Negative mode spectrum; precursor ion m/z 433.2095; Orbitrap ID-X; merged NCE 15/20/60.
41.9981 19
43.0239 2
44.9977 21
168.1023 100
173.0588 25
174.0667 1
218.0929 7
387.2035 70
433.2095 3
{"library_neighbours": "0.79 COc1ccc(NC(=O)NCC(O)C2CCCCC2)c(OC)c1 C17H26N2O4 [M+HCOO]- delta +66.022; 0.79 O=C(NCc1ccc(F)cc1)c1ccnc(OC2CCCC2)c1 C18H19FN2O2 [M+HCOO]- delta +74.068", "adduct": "[M+HCOO]-", "formula": "C20H28N4O4", "smiles": "O=C(NCC1(O)CCCCCC1)Nc1ccc2nc(N3CCOCC3)oc2c1"}
